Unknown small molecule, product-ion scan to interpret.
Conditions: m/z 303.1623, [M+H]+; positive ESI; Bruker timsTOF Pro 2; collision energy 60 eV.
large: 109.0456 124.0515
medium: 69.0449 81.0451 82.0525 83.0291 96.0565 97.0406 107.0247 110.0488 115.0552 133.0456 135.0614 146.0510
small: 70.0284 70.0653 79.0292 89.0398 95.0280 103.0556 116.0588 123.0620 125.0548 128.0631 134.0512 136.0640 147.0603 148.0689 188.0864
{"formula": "C16H19FN4O", "smiles": "Cn1cc(NC(=O)N2CCCC2Cc2ccc(F)cc2)cn1", "name": "2-[(4-fluorophenyl)methyl]-N-(1-methyl-1H-pyrazol-4-yl)pyrrolidine-1-carboxamide"}
